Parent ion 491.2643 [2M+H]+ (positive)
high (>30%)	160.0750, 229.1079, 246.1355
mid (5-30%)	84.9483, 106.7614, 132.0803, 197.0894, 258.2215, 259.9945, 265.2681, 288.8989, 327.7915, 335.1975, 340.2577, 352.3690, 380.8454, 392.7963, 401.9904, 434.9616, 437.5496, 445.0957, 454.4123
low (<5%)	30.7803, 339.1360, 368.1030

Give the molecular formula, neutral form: C12H15N5O
Precursor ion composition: C24H31N10O2+
Annotated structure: CC(C(=O)Nc1cccc(CN)c1)n1cncn1
Which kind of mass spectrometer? Bruker timsTOF Pro 2
Collision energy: stepped 20/40/60 eV
Collision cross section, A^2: 214.2
